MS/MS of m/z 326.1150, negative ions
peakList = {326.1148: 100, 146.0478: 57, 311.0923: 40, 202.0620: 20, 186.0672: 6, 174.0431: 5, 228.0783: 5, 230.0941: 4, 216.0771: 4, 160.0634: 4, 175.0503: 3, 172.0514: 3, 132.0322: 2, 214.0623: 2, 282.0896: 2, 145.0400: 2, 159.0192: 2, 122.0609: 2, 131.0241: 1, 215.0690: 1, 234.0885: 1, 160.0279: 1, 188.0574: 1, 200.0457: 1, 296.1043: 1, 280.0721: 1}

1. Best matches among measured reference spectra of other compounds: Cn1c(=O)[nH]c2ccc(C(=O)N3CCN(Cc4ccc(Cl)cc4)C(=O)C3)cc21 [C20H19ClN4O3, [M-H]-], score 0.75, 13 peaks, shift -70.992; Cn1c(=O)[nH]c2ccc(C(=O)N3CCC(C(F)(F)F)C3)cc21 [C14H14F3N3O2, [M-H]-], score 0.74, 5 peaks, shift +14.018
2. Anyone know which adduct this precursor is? [M-H]-
3. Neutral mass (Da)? 327.1219
4. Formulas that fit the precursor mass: C17H23ClFNS (-0.3 ppm), C17H17N3O4 (+1.1 ppm), C9H22ClN7O2S (-6.6 ppm); 52 CHNOPSFCl formulas within 10 ppm
5. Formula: C17H17N3O4
6. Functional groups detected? amide, benzene ring, morpholine, furan, imidazole
7. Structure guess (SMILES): Cn1c(=O)[nH]c2ccc(C(=O)N3CCOC(c4ccco4)C3)cc21
8. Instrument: Bruker timsTOF Pro 2
9. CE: 40 eV
10. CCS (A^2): 184.2
